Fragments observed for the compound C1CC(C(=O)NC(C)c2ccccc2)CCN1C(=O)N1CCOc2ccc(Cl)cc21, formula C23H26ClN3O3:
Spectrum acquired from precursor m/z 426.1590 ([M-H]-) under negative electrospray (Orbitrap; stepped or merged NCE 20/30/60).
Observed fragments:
over 30%: 168.021	231.149
5 to 30%: 41.998	89.024
up to 5%: 151.990
